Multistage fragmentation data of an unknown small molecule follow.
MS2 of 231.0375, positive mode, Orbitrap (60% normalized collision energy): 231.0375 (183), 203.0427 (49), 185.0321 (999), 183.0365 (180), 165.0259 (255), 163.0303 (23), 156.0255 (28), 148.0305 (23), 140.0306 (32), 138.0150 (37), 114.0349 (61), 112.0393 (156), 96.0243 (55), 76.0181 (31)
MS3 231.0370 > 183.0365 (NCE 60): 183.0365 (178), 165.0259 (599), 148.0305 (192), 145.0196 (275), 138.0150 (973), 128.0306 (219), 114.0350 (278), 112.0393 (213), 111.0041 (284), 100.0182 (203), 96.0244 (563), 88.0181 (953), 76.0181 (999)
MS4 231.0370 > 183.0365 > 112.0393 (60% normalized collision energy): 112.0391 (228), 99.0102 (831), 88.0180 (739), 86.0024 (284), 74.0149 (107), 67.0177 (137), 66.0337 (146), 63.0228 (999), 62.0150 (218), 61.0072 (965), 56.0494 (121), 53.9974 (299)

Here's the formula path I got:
C9H6F3N2O2+ -(CHFO)-> C8H5F2N2O+
Ion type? [M+H]+. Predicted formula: C9H5F3N2O2. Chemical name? 2-(Trifluoromethyl)imidazo[1,2-a]pyridine-8-carboxylic acid. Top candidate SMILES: O=C(O)c1cccn2cc(C(F)(F)F)nc12.
